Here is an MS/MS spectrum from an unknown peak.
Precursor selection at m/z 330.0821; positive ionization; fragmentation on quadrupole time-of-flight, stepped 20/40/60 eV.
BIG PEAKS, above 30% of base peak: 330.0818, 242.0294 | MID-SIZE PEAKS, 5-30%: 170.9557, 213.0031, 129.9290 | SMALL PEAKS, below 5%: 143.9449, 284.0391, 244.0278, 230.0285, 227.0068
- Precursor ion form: [M+H]+
- Which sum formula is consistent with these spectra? C13H20BrN3O2
- Canonical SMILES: n1c(C(C)C)nc(C)c(Br)c1NCC1(CO)COC1
